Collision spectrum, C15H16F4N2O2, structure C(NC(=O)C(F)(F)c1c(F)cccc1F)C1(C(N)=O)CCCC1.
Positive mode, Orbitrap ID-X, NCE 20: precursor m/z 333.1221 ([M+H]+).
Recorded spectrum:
81.0700; 119 (C6H9+) / 186.0366; 28 (C8H6F2NO2+) / 208.0386; 71 (C8H6F4NO+) / 220.0387; 52 / 288.1014; 999 (C14H14F4NO+) / 316.0963; 318 (C15H14F4NO2+)
